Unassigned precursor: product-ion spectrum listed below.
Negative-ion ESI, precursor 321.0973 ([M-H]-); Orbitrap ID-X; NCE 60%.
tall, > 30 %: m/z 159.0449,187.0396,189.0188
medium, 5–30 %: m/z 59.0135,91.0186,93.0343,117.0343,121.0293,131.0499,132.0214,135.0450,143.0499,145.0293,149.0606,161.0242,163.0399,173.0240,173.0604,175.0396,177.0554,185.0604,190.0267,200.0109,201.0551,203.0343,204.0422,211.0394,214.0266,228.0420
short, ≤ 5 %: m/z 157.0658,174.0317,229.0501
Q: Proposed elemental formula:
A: C16H18O7
Q: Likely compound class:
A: Naphthopyrans / Naphthopyranones
Q: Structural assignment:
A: CC1OC(CCO)CC2(O)C(=O)c3cccc(O)c3C(=O)C12O
Q: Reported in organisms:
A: Streptomyces hebeiensis
